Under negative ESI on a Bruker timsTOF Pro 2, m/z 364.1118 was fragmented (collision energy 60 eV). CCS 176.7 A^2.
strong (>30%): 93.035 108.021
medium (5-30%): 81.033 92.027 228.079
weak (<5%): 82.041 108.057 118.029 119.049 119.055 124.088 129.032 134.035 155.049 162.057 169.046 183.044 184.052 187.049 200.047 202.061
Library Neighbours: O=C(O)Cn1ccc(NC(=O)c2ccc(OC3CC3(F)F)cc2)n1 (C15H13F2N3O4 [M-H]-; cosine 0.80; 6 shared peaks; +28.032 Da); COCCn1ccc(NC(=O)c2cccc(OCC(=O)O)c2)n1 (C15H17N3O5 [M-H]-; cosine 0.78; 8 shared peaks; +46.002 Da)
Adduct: [M-H]-
Formula: C17H17F2N3O4
Fragments: 200.047 C10H6N3O2-; 184.052 C10H6N3O-; 118.029 C7H4NO-; 108.021 C4H2N3O-
Smiles: CC(C)(C(=O)O)n1ccc(NC(=O)c2ccc(OC3CC3(F)F)cc2)n1
